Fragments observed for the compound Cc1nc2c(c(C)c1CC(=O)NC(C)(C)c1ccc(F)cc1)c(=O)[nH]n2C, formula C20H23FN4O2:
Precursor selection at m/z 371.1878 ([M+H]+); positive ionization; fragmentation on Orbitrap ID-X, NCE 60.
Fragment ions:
Dominant:
109.0447 [C7H6F+],190.0975 [C10H12N3O+]
Intermediate:
137.0761 [C9H10F+],176.0820 [C9H10N3O+],191.1053 [C10H13N3O+],218.0926 [C11H12N3O2+],220.0956 [C10H12N4O2+],235.1191 [C11H15N4O2+]
